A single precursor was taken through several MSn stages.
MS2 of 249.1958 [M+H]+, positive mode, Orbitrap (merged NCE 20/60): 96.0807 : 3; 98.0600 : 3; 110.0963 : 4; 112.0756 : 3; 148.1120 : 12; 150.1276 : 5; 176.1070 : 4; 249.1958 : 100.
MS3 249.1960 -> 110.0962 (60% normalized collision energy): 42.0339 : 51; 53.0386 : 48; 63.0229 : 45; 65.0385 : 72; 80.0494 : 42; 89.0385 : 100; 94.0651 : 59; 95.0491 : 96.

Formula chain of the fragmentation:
C15H25N2O+ -(C8H13NO)-> C7H12N+
Based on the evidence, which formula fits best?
C15H24N2O
Likely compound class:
Matrine alkaloids
Give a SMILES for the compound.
O=C1CCCC2C3CCCN4CCCC(CN12)C34
Which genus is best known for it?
Sophora
